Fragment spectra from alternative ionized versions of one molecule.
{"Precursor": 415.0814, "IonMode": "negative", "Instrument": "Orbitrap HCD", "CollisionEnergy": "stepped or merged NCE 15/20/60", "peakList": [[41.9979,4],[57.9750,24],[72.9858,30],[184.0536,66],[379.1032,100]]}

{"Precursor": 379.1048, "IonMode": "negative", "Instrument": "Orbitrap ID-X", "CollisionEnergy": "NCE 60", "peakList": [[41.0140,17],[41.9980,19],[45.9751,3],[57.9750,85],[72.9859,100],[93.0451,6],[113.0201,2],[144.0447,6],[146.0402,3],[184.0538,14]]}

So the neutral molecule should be 380.1120 from 415.0814 as [M+Cl]-; 380.1121 from 379.1048 as [M-H]-.
FORMULA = C17H18F2N4O2S
FRAGMENTS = from the [M+Cl]- precursor, 379.1032 C17H17F2N4O2S-, 41.9979 CNO-
SMILES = O=C(Nc1nnc(C2CCOCC2)s1)NC1CC1c1c(F)cccc1F
